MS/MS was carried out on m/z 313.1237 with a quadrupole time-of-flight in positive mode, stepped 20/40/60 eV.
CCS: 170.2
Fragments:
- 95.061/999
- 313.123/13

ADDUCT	[M+H]+
CANDIDATE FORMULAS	C12H17FN6OS (-1.4 ppm), C15H16N6S (+2.3 ppm), C19H20O2S (-6.3 ppm), C13H26Cl2N2S (-9.5 ppm); 49 CHNOPSFCl formulas within 10 ppm
FORMULA	C15H16N6S
FRAGMENTS	95.061 C5H7N2+
RDBE	11
SMILES	C=CCn1c(SCc2cnn(C)c2)nnc1-c1ccccn1
NAME	2-(5-{[(1-methyl-1H-pyrazol-4-yl)methyl]sulfanyl}-4-(prop-2-en-1-yl)-4H-1,2,4-triazol-3-yl)pyridine
